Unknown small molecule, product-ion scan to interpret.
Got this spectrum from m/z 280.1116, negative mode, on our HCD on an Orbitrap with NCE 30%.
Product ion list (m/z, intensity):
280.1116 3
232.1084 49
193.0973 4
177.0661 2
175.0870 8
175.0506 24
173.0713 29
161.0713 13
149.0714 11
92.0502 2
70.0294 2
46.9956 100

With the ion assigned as [M-H]-, the free molecule has mass 280.1116 + 1.0073 = 281.1189.
Accurate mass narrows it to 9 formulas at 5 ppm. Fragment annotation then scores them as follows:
C8H20ClN7S -0.2 ppm, 42%
C10H17F2N3O4 +0.6 ppm, 2%
C15H20ClNO2 +2.2 ppm, 2%
C13H19N3O2S -3.3 ppm, 100%
C13H16FN3O3 +4.6 ppm, 59%
Discriminating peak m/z 46.9956: C13H19N3O2S explains as CH3S-; C13H16FN3O3 has no candidate.
Formula C13H19N3O2S matches the most product ion signal (-3.3 ppm, 6 rings plus double bonds).
Breaking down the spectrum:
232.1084 C12H14N3O2-, loss of methanethiol (CH4S)
175.0870 C10H11N2O-, loss of C3H7NOS
175.0506 C9H7N2O2-, loss of C4H11NS
173.0713 C10H9N2O-, loss of C3H9NOS
161.0713 C9H9N2O-, loss of C4H9NOS
149.0714 C8H9N2O-, loss of C5H9NOS
46.9956 CH3S-, loss of C12H15N3O2
Product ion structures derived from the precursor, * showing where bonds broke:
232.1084 *CCC(N)C(=O)Nc1cccc(C(=O)NC)c1
175.0870 *CCC(N)C(=O)Nc1cccc(*)c1
175.0506 *C(=O)Nc1cccc(C(=O)NC)c1
173.0713 *CCC(N)C(=O)Nc1cccc(*)c1
Candidate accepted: CNC(=O)c1cccc(NC(=O)C(N)CCSC)c1, C13H19N3O2S.
